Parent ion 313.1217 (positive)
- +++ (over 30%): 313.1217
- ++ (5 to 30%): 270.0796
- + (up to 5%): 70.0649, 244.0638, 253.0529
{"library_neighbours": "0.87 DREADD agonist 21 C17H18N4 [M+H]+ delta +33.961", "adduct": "[M+H]+", "formula": "C17H17ClN4", "fragments": "270.0796 C15H13ClN3+, 253.0529 C15H10ClN2+", "smiles": "Clc1ccc2c(c1)N=C(N1CCNCC1)c1ccccc1N2", "name": "N-Desmethylclozapine", "instrument": "Orbitrap ID-X", "collision_energy": "NCE 20"}
